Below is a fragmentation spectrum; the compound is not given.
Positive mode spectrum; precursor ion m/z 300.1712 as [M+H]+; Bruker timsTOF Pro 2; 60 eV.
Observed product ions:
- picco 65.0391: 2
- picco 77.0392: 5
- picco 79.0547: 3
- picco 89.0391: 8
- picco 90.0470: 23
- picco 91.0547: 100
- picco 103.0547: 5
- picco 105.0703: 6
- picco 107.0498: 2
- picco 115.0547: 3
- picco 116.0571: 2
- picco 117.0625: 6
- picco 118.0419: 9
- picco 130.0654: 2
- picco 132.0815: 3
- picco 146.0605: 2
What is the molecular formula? C17H21N3O2
Candidate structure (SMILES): CC1COCCN(C(=O)c2ccc(Cn3ccnc3)cc2)C1
